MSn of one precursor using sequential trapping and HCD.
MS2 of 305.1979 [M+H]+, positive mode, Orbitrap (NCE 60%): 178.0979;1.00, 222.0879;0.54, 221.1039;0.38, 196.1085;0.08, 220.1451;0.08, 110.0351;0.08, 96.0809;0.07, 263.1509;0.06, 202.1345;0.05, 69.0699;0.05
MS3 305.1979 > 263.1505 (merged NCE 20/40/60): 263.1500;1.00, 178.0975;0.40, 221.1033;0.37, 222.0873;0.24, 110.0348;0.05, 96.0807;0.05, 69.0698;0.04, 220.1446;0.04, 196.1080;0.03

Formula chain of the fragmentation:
C16H25N4O2+ -(C3H6)-> C13H19N4O2+
1. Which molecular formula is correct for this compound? C16H24N4O2
2. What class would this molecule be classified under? Purines and purine derivatives
3. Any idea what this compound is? 1,3-dipropyl-8-cyclopentylxanthine [dpcpx]
4. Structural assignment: n1(CCC)c(=O)n(CCC)c(=O)c2[nH]c(C3CCCC3)nc21
